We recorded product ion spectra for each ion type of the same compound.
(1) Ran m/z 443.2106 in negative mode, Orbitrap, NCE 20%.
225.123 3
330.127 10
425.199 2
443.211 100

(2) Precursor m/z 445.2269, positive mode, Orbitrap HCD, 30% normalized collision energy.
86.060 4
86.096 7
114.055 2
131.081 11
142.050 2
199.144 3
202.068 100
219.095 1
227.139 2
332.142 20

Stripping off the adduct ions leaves 444.2179 from 443.2106 as [M-H]-; 444.2196 from 445.2269 as [M+H]+.
formula: C23H32N4O3S
fragments: from the [M-H]- precursor, 330.127 C17H20N3O2S-
smiles: Cc1ncsc1-c1ccc(C(C)NC(=O)C2CC(O)CN2C(=O)C(N)C(C)(C)C)cc1
name: E3 ligase Ligand 1A
